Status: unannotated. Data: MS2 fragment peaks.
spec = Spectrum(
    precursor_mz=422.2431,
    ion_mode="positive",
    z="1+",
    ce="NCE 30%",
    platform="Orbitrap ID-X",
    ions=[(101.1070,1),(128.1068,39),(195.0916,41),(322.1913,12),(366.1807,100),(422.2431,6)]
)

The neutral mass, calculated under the [M+H]+ assumption, is 422.2431 - 1.0073 = 421.2358 Da.
With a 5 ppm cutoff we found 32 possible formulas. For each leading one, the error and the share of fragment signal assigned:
C25H31N3O3 -1.7 ppm, 100%
C16H33FN7O3P -2.0 ppm, 100%
C18H31N9OS -3.3 ppm, 94%
Candidate C25H31N3O3 preferred (-1.7 ppm, RDBE 12); candidates such as C16H33FN7O3P achieve the same coverage only with more heteroatom kinds.
Fragment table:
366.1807 C21H24N3O3+, loss of butene (C4H8)
322.1913 C20H24N3O+, loss of C5H8O2 (Boc group as isobutene + CO2)
195.0916 C13H11N2+, loss of C12H21NO3
128.1068 C7H14NO+, loss of C18H18N2O2
Interpreted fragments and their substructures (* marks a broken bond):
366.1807 *OC(=O)N1CCC(C(CO)n2c(-c3ccccc3)nc3ccccc32)CC1
322.1913 *N1CCC(C(CO)n2c(-c3ccccc3)nc3ccccc32)CC1
195.0916 *n1c(-c2ccccc2)nc2ccccc21
128.1068 *C(CO)C1CCN(*)CC1
Final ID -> CC(C)(C)OC(=O)N1CCC(C(CO)n2c(-c3ccccc3)nc3ccccc32)CC1 | C25H31N3O3
